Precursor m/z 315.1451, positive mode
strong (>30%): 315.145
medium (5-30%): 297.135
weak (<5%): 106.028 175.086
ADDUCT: [M+H]+
NEUTRAL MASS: 314.1379
CANDIDATE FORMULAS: C16H18N4O3 (-0.2 ppm), C10H19N8O2P (+3.1 ppm), C11H21F3N4OS (-3.2 ppm), C10H24Cl2N6O (-3.3 ppm), C13H19FN4O4 (-3.9 ppm); 21 CHNOPSFCl formulas within 5 ppm
FORMULA: C16H18N4O3
NEUTRAL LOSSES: H2O (water) to 297.135
GROUPS: carboxylic acid, amide, pyridine, piperidine, pyrazole
SMILES: Cn1cc(C2CC(C(=O)O)CN(C(=O)c3ccncc3)C2)cn1
INSTRUMENT: Orbitrap ID-X
COLLISION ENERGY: NCE 15
